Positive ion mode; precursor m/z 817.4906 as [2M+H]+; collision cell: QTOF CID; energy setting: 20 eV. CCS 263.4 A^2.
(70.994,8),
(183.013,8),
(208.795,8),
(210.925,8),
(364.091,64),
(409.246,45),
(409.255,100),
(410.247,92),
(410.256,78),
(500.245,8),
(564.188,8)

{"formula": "C25H32N2O3"}
